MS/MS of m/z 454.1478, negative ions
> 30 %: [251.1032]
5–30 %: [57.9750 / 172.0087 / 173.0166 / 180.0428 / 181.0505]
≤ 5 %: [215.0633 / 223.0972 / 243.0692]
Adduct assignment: [M-H]-
Give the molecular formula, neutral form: C21H25N7OS2
Note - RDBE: 13
What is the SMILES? CCCc1nnc(NC(=O)C(CC)Sc2nnc3c4ccccc4n(CCC)c3n2)s1
Instrument: Orbitrap ID-X
CE: NCE 60
